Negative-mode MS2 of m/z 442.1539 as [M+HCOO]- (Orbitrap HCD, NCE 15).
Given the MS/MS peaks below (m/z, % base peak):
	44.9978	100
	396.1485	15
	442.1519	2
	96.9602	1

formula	C22H24ClN3O2
smiles	CN1C(=O)C2CCCCN2c2ccc(C(=O)NCCc3ccc(Cl)cc3)cc21
name	N-[2-(4-CHLOROPHENYL)ETHYL]-5-METHYL-6-OXO-5H,6H,6AH,7H,8H,9H,10H-PYRIDO[1,2-A]QUINOXALINE-3-CARBOXAMIDE
